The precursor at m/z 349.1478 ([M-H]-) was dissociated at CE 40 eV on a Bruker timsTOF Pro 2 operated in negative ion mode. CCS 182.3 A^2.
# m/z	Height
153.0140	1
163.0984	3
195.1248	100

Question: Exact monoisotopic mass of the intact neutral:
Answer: 350.1554
Question: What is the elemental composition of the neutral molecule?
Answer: C17H20F2N4O2
Question: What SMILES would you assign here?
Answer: C1(c2nc(COC)n[nH]2)CCCCN1C(=O)Cc1cccc(F)c1F
